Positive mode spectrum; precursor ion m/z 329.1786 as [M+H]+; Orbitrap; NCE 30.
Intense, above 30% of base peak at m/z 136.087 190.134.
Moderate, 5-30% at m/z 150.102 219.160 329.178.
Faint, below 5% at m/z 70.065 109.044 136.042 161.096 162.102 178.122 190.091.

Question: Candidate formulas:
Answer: C10H20N10O3 (-2.0 ppm), C18H24N4S (-2.6 ppm), C18H21FN4O (+4.2 ppm); 20 CHNOPSFCl formulas within 5 ppm
Question: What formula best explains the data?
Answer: C18H24N4S
Question: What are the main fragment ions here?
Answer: 219.160 C12H19N4+, 190.134 C11H16N3+, 150.102 C8H12N3+, 136.087 C7H10N3+
Question: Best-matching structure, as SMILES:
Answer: Cc1cc(C)nc(N2CCC(N3CCc4sccc4C3)CC2)n1
